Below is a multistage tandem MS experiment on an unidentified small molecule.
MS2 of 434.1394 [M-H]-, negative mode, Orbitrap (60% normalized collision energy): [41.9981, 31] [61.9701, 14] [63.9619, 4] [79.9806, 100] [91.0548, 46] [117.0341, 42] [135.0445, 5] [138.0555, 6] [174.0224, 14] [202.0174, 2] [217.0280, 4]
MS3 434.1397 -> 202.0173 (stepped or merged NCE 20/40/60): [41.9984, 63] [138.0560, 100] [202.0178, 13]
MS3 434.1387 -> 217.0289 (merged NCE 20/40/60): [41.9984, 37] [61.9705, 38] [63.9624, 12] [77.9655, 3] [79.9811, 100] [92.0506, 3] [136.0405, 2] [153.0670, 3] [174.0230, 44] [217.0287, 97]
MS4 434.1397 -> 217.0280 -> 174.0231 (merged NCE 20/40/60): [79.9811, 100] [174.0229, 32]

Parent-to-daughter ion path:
C20H24N3O6S- -(C13H16N2O2)-> C7H8NO4S-
C20H24N3O6S- -(C13H15NO2)-> C7H9N2O4S- -(CHNO)-> C6H8NO3S-
1. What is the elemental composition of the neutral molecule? C20H25N3O6S
2. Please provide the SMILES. Cc1oc(C)c(S(N)(=O)=O)c1C(=O)NCC(C(=O)N1CCOCC1)c1ccccc1
